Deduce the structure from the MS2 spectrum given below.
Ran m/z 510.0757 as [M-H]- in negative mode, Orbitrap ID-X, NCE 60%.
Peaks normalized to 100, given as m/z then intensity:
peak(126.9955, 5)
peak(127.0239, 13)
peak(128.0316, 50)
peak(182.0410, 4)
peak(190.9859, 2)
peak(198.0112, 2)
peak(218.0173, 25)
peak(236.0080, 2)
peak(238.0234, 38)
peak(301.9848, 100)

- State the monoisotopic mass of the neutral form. 511.0832
- Precursor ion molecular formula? C24H20ClF3NO4S-
- Annotated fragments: 128.0316 C6H4F2N-
- Peak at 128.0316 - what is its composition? C6H4F2N-
- Which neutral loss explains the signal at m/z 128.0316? C18H16ClFO4S
- Candidate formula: C24H21ClF3NO4S
- double_bond_equivalents: 13
- What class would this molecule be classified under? Benzene and substituted derivatives / Sulfanilides
- Functional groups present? carboxylic acid, aniline nitrogen, sulfonamide, benzene ring, aryl fluoride, aryl chloride
- Identify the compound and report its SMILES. O=S(=O)(c1ccc(Cl)cc1)N(c1cc(F)ccc1F)C(C)c1ccc(F)cc1CCCC(=O)O
